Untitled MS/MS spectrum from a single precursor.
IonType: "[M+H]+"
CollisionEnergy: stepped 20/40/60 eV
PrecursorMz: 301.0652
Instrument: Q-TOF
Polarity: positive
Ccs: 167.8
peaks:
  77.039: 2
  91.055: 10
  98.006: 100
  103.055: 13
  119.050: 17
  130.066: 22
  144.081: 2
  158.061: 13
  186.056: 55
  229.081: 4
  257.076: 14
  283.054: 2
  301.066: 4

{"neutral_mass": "300.0569", "fragments": "186.056 C11H8NO2+; 130.066 C9H8N+; 98.006 C4H4NS+", "formula": "C15H12N2O3S", "groups": "ester; benzene ring; thiazole", "smiles": "Cc1ccc(-c2ocnc2C(=O)OCc2nccs2)cc1", "name": "(1,3-thiazol-2-yl)methyl 5-(4-methylphenyl)-1,3-oxazole-4-carboxylate"}
